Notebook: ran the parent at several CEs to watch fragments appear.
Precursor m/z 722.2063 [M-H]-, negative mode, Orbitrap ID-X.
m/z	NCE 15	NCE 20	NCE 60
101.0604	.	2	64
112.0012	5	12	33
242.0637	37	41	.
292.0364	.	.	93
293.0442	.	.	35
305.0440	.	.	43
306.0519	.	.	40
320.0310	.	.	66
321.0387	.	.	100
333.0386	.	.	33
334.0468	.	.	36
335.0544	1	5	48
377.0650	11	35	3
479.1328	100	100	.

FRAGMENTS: 112.0012 C2HF3NO-; 101.0604 C5H9O2-
FORMULA: C34H36F3NO13
SMILES: C(CC)CC(=O)OCC(=O)C1(O)Cc2c(O)c3c(c(O)c2C(OC2CC(NC(=O)C(F)(F)F)C(O)C(C)O2)C1)C(=O)c1c(OC)cccc1C3=O
NAME: Valrubicin
